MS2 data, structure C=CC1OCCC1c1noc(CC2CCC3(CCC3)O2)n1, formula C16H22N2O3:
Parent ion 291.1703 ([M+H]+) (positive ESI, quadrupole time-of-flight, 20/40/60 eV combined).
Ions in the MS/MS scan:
139.087; I=100 C7H11N2O+ / 111.081; I=61 C7H11O+ / 93.070; I=27 C7H9+ / 77.039; I=21 C6H5+ / 291.171; I=20 C16H23N2O3+ / 91.055; I=17 C7H7+ / 122.061; I=17 C7H8NO+ / 79.055; I=11 C6H7+ / 121.076; I=10 C7H9N2+ / 97.067; I=9 C6H9O+ / 67.055; I=9 C5H7+ / 94.067; I=8 / 81.070; I=6 C6H9+ / 109.076; I=6 C6H9N2+ / 165.066; I=6 C8H9N2O2+
